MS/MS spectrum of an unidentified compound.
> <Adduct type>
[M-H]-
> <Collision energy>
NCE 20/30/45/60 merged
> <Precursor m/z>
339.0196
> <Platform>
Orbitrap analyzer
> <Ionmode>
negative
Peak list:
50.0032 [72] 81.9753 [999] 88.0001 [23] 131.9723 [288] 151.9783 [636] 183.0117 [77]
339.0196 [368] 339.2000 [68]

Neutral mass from [M-H]-: 339.0196 + 1.0073 = 340.0269 Da.
Mass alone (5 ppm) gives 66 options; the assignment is C10H11F3N4O2S2, error -2.0 ppm, RDBE 6.
How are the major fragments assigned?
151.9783 C4HF3NS-, loss of C6H9N3O2S
131.9723 C4F2NS-, loss of C6H10FN3O2S
81.9753 C3NS-, loss of C7H10F3N3O2S
Explained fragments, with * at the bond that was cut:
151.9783 *c1nc(C(F)(F)F)cs1
81.9753 *c1csc(*)n1
Verdict: Cc1cnn(C)c1S(=O)(=O)NCc1nc(C(F)(F)F)cs1 (formula C10H11F3N4O2S2).
